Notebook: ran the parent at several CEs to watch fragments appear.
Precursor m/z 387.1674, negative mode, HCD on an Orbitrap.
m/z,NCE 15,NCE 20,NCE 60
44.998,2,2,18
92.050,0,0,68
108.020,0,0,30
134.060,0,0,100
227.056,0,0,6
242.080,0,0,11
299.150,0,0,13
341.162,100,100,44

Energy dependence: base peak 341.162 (C18H21N4O3-) at low CE -> 134.060 (C8H8NO-) at high CE.
Q: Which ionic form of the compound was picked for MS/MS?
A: [M+HCOO]-
Q: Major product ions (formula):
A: 341.162 C18H21N4O3-; 299.150 C16H19N4O2-; 134.060 C8H8NO-; 108.020 C4H2N3O-; 92.050 C6H6N-
Q: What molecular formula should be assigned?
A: C18H22N4O3
Q: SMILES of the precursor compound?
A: CC(=O)Nc1ccc(C(=O)Nc2cnn(CC3CCOCC3)c2)cc1
